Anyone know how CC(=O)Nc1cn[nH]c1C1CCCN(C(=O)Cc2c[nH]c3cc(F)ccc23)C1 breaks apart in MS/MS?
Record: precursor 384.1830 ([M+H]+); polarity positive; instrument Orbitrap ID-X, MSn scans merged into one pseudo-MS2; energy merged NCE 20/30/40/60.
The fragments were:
0-5% | 75.023	81.045 [C4H5N2+]	119.049	138.066 [C6H8N3O+]	191.129 [C10H15N4+]	192.113 [C10H14N3O+]
5-30% | 70.065 [C4H8N+]	96.056 [C4H6N3+]	121.076 [C7H9N2+]	129.045 [C8H5N2+]	133.076 [C8H9N2+]	140.082 [C6H10N3O+]	150.103 [C8H12N3+]	167.129 [C8H15N4+]	180.113 [C9H14N3O+]	342.173 [C18H21FN5O+]	384.183 [C20H23FN5O2+]
30-100% | 148.056 [C9H7FN+]	176.051 [C10H7FNO+]	209.140 [C10H17N4O+]
